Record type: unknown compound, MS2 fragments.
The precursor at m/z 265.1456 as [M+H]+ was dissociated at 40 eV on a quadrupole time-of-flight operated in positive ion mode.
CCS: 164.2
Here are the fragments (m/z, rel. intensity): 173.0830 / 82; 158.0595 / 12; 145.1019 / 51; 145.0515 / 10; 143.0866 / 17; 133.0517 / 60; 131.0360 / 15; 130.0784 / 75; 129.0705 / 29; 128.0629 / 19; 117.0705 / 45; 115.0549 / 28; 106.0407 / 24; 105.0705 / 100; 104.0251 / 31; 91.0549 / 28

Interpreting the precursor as [M+H]+ gives M = 265.1456 - 1.0073, i.e. 264.1383 Da.
Even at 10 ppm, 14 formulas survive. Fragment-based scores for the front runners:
C13H17FN4O -1.2 ppm, 100%
C16H16N4 +3.1 ppm, 100%
C13H20N4S -9.6 ppm, 100%
Tied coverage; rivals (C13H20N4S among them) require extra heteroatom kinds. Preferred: C16H16N4, +3.1 ppm, RDBE 11.
Major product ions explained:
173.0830 C9H9N4+, loss of C7H8
145.1019 C11H13+, loss of C5H4N4
133.0517 C6H5N4+, loss of C10H12
130.0784 C10H10+, loss of C6H7N4
129.0705 C10H9+, loss of C6H8N4
117.0705 C9H9+, loss of C7H8N4
115.0549 C9H7+, loss of C7H10N4
105.0705 C8H9+, loss of C8H8N4
104.0251 C5H2N3+, loss of C11H15N
Rough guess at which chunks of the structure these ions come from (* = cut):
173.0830 *C1CCCN1c1cnc(C#N)cn1
145.1019 *CCCC(*)c1ccccc1C
133.0517 *CN(*)c1cnc(C#N)cn1
130.0784 *CCC(*)c1ccccc1C
Identified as Cc1ccccc1C1CCCN1c1cnc(C#N)cn1 (molecular formula C16H16N4).
